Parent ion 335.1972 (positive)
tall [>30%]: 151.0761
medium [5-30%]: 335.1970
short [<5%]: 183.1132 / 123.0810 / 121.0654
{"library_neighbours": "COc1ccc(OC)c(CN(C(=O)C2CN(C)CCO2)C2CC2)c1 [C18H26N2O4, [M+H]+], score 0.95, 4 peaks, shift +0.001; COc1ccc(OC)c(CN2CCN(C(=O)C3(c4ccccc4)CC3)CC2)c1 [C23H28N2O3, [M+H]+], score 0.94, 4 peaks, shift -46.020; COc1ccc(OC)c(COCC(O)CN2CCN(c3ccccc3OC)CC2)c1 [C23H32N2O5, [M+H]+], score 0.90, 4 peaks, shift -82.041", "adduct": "[M+H]+", "candidate_formulas": "C11H26N8O2S (-0.1 ppm), C18H26N2O4 (+2.0 ppm), C16H31O5P (-3.0 ppm); 27 CHNOPSFCl formulas within 10 ppm", "formula": "C18H26N2O4", "smiles": "COc1ccc(OC)c(CN2CCN(C(=O)C3CCCO3)CC2)c1", "instrument": "Bruker timsTOF Pro 2", "collision_energy": "20 eV", "ccs": "183.5"}
